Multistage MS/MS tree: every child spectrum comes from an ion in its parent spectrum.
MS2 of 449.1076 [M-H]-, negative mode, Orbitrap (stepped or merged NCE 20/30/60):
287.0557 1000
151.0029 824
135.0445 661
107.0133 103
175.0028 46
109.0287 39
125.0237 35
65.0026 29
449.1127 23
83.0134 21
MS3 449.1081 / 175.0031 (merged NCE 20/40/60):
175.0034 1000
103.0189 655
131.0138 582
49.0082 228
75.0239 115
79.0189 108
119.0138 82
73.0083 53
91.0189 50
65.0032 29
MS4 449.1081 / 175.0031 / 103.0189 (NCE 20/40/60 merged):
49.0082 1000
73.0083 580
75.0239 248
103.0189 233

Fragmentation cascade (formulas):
C21H21O11-, minus C12H18O7 gives C9H3O4-, minus C2O3 gives C7H3O-
Which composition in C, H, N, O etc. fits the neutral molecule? C21H22O11
Structural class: Flavonoid glycosides
Identify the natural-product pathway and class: Shikimates and Phenylpropanoids / Flavonoids
Connectivity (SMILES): O=C1CC(c2ccc(O)c(O)c2)Oc2cc(OC3OC(CO)C(O)C(O)C3O)cc(O)c21
Best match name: Eriodictyol-7-O-glucoside
Natural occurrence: Viscum coloratum, Viscum articulatum, Mentha x piperita, Coleogyne ramosissima and others
